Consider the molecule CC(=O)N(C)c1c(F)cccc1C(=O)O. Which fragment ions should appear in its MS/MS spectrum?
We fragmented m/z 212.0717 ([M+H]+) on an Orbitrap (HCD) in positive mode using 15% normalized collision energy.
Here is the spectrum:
212.0718 7
194.0610 12
170.0610 100
152.0504 68
